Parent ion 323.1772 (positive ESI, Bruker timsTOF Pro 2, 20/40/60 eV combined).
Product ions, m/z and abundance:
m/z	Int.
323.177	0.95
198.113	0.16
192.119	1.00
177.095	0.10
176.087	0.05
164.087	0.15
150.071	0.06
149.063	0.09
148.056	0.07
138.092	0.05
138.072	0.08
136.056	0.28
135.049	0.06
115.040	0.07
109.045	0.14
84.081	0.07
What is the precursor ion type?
[M+H]+
State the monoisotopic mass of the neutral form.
322.1693
Top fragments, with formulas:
198.113 C10H16NO3+, 192.119 C12H15FN+, 177.095 C11H12FN+, 164.087 C10H11FN+, 149.063 C9H8FN+, 138.072 C8H9FN+, 136.056 C8H7FN+, 109.045 C7H6F+
Signature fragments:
109.045 = fluorobenzyl; 84.081 = tetrahydropyridinium (piperidine type)
What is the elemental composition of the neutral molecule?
C17H23FN2O3
Predicted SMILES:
O=C(CCC(=O)OC)NC1CCCN(c2ccc(F)cc2C)C1
